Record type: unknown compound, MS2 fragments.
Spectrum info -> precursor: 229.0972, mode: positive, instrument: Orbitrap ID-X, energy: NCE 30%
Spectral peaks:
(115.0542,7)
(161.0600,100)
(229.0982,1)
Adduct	[M+H]+
Formula	C13H12N2O2
Class	Cinnamic acids
Smiles	O=C(O)C=Cc1ccc(Cn2ccnc2)cc1
Name	ozagrel
